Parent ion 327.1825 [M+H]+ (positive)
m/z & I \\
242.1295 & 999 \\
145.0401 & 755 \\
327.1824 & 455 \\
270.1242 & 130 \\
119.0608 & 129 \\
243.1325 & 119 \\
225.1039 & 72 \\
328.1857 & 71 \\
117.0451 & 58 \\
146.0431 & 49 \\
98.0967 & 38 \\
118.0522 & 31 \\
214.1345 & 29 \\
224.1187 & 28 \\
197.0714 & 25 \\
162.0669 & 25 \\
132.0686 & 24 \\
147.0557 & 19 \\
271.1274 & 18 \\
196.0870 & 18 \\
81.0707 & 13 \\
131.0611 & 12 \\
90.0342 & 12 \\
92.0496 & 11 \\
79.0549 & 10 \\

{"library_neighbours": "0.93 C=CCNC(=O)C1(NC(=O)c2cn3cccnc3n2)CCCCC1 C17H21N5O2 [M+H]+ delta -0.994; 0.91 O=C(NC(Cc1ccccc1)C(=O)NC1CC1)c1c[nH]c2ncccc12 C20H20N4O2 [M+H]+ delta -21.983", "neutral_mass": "326.1743", "formula": "C18H22N4O2", "precursor_ion": "C18H23N4O2+", "fragments": "270.1242 C15H16N3O2+, 242.1295 C14H16N3O+, 225.1039 C14H13N2O+, 145.0401 C8H5N2O+, 119.0608 C7H7N2+, 118.0522 C7H6N2+, 117.0451 C7H5N2+, 98.0967 C6H12N+", "rdbe": "10", "smiles": "C=CCNC(=O)C1(NC(=O)c2c[nH]c3ncccc23)CCCCC1", "instrument": "Bruker timsTOF Pro 2", "collision_energy": "20/40/60 eV combined", "ccs": "189.1"}
